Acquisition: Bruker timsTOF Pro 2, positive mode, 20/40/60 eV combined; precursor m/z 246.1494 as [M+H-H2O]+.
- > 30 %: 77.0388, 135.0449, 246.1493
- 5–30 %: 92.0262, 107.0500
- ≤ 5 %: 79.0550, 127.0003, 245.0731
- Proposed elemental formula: C15H21NO3
- Substructures: amide; alcohol; methoxy; benzene ring; piperidine
- SMILES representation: COc1ccc(C(=O)N2CCCCC2C(C)O)cc1
- Proposed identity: 1-[1-(4-methoxybenzoyl)piperidin-2-yl]ethan-1-ol
